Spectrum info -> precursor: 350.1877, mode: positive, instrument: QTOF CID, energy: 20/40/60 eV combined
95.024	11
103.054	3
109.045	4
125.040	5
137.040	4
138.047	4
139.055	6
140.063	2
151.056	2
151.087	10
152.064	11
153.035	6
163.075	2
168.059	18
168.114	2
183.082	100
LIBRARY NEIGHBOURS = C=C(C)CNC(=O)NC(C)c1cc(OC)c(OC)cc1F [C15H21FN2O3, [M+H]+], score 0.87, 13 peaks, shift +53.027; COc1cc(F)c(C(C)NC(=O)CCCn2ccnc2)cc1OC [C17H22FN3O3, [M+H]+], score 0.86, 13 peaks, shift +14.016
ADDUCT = [M+H]+
NEUTRAL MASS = 349.1802
FORMULA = C18H24FN3O3
FRAGMENTS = 183.082 C10H12FO2+; 139.055 C8H8FO+; 95.024 C4H3N2O+
DIAGNOSTIC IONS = 109.045 = fluorobenzyl
SMILES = COc1cc(F)c(C(C)NC(=O)c2cnn(C(C)(C)C)c2)cc1OC
